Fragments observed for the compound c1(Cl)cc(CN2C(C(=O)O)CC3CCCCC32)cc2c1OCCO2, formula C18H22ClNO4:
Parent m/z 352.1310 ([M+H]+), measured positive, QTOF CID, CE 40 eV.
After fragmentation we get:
- HIGH: 183.0213 [C9H8ClO2+]
- MID: 155.0265 [C8H8ClO+] 157.0062 [C7H6ClO2+]
- LOW: 165.0105 [C9H6ClO+]
CCS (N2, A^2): 179.6
